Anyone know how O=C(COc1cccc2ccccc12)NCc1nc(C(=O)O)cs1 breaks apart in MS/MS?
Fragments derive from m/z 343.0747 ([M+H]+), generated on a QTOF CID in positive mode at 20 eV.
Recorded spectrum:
m/z	141.012	153.012	157.065	159.023	171.023	308.040	325.065	343.075
Relative	0.26	0.54	0.32	0.31	1.00	0.30	1.00	0.65
